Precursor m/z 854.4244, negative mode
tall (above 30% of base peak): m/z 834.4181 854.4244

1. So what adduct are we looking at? [M-H]-
2. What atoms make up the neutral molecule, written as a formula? C46H52BF2N11O3
3. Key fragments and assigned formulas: 834.4181 C46H50BFN11O3-
4. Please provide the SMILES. c1c(C)c2n(c1C)[B-](F)(F)[N+]1=C(CCC(=O)NCCN3CCN(CC=CC(=O)N4CCCC(n5nc(-c6ccc(Oc7ccccc7)cc6)c6c(N)ncnc65)C4)CC3)C=CC1=C2
5. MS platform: Orbitrap ID-X
6. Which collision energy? NCE 20
